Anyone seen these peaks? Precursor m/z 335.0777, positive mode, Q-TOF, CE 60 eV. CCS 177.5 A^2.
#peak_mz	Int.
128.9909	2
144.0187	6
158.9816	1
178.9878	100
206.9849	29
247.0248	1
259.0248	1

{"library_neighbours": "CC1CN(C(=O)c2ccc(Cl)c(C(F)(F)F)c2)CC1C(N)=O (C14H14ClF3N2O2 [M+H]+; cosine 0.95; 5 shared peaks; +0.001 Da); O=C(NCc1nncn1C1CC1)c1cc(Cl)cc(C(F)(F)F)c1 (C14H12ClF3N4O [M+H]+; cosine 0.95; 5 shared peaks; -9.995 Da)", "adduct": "[M+H]+", "formula": "C14H14ClF3N2O2", "fragments": "178.9878 C7H3ClF3+", "smiles": "O=C1CCCC(CNC(=O)c2ccc(Cl)c(C(F)(F)F)c2)N1"}
